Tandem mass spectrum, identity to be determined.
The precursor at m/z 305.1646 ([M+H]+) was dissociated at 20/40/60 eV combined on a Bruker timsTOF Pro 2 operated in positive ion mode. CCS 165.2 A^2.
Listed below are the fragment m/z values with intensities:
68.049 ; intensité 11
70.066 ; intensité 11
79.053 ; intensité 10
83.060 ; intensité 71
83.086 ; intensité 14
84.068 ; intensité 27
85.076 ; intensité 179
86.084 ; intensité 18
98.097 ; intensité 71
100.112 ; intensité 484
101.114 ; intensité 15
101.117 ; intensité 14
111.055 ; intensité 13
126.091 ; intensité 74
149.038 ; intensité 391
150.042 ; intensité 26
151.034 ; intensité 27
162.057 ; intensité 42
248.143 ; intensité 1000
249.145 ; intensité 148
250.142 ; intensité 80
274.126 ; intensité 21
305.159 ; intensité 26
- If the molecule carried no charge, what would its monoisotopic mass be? 304.1569
- Any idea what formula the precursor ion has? C12H25N4O3S+
- For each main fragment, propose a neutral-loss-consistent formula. 248.143 C10H22N3O2S+; 100.112 C6H14N+; 85.076 C4H9N2+
- Label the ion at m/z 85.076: C4H9N2+
- What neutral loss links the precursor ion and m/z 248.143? C2H3NO
- Formula: C12H24N4O3S
- RDBE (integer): 3
- List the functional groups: sulfonamide, urea, piperazine
- Connectivity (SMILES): CNC(=O)N1CCN(S(=O)(=O)N2CCCCCC2)CC1
- Annotated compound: 4-(azepane-1-sulfonyl)-N-methylpiperazine-1-carboxamide
